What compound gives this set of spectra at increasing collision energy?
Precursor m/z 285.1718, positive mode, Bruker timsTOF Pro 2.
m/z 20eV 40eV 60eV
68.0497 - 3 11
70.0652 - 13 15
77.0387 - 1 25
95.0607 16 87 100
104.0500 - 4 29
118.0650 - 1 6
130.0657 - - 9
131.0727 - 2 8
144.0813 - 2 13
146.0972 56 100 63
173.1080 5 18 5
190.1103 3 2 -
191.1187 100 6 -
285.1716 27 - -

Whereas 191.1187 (C11H15N2O+) is the most intense fragment under gentle conditions, 95.0607 (C5H7N2+) prevails under harsh ones.
Question: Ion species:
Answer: [M+H]+
Question: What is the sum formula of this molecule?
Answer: C16H20N4O
Question: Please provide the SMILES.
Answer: Cc1c[nH]nc1CNC1CCCN(c2ccccc2)C1=O
Question: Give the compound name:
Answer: 3-{[(4-methyl-1H-pyrazol-3-yl)methyl]amino}-1-phenylpiperidin-2-one
